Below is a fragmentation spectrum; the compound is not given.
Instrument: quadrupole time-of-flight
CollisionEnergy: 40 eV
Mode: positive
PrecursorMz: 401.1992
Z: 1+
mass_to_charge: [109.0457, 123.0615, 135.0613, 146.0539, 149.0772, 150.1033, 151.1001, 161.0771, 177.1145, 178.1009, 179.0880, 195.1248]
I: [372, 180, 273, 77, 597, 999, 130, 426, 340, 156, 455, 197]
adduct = [M+H]+
formula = C21H25FN4O3
smiles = C1CCN(c2ccn(C)n2)C(=O)C1NC(=O)C1(c2cccc(F)c2)CCOCC1
